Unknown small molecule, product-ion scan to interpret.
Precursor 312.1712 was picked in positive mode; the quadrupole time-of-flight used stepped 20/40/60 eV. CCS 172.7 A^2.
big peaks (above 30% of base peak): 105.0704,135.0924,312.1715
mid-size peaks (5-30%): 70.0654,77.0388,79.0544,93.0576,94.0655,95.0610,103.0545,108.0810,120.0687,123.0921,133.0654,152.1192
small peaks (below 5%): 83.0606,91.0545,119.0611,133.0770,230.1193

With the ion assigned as [M+H]+, the free molecule has mass 312.1712 - 1.0073 = 311.1639.
26 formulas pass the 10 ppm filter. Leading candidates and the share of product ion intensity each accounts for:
C18H21N3O2 +1.8 ppm, 100%
C15H22FN3O3 -1.9 ppm, 100%
C13H22ClN7 +4.5 ppm, 100%
On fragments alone C18H21N3O2 and C13H22ClN7 are a draw. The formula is C18H21N3O2 (+1.8 ppm, RDBE 10).
Fragments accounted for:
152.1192 C8H14N3+, loss of C10H8O2
135.0924 C8H11N2+, loss of C10H11NO2
133.0654 C9H9O+, loss of C9H13N3O
105.0704 C8H9+, loss of C10H13N3O2
95.0610 C5H7N2+, loss of C13H15NO2
94.0655 C6H8N+, loss of C12H14N2O2
79.0544 C6H7+, loss of C12H15N3O2
77.0388 C6H5+, loss of C12H17N3O2; phenyl
70.0654 C4H8N+, loss of C14H14N2O2; pyrrolinium (proline/pyrrolidine immonium)
Match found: C18H21N3O2 / Cn1cc(C2CCCN2C(=O)C2COc3ccccc3C2)cn1
